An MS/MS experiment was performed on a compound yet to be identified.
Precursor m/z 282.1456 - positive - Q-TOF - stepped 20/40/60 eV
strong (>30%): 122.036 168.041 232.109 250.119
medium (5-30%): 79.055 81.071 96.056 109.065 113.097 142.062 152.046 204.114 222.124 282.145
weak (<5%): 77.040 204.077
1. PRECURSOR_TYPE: [M+H]+
2. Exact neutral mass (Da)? 281.1376
3. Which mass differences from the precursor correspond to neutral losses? CH4O (methanol) to 250.119
4. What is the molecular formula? C13H19N3O4
5. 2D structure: COC1(C(=O)Nc2ccn(CC(=O)O)n2)CCCCC1
